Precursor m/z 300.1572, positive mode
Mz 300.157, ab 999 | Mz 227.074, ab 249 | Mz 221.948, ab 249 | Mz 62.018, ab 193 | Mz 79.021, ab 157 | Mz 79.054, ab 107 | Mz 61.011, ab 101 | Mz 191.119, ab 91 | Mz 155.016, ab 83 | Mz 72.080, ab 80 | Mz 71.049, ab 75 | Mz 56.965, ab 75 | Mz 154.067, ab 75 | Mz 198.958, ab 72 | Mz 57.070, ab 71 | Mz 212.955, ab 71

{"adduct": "[M+Na]+", "formula": "C16H23NO3", "fragments": "79.054 C6H7+; 72.080 C4H10N+; 71.049 C4H7O+; 57.070 C4H9+", "diagnostic_ions": "72.080 = valine immonium; 57.070 = butyl cation", "smiles": "CC(C)C(NC(=O)c1ccc(C(C)(C)C)cc1)C(=O)O", "instrument": "Orbitrap ID-X", "collision_energy": "merged NCE 20/30/60"}
